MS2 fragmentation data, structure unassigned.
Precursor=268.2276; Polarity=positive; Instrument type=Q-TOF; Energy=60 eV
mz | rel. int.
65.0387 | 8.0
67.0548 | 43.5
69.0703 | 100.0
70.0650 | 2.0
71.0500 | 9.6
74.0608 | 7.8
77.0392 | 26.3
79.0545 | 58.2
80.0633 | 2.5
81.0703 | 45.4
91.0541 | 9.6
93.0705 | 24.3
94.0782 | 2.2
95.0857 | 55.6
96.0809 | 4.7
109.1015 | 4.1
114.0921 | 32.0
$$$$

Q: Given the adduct [M+H]+, what is the neutral mass? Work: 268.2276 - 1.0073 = 267.2203 Da.
Considering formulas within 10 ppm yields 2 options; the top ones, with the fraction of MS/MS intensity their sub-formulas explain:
C16H29NO2 +1.9 ppm, 92%
C9H26FN7O +7.6 ppm, 14%
Best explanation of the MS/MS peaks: C16H29NO2 (+1.9 ppm, RDBE 3).
Given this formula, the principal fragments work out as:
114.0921 C6H12NO+, loss of C10H18O
95.0857 C7H11+, loss of C9H19NO2
93.0705 C7H9+, loss of C9H21NO2
81.0703 C6H9+, loss of C10H21NO2
79.0545 C6H7+, loss of C10H23NO2
77.0392 C6H5+, loss of C10H25NO2
71.0500 C4H7O+, loss of C12H23NO
69.0703 C5H9+, loss of C11H21NO2
67.0548 C5H7+, loss of C11H23NO2
Fragment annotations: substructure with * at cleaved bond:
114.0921 *NC(=O)C1CCCC1
95.0857 *CC(*)C(CC)CC
81.0703 *C(*)C(CC)CC
69.0703 *C1CCCC1
So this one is N-[2-(pentan-3-yl)oxan-4-yl]cyclopentanecarboxamide, C16H29NO2, with SMILES CCC(CC)C1CC(NC(=O)C2CCCC2)CCO1.
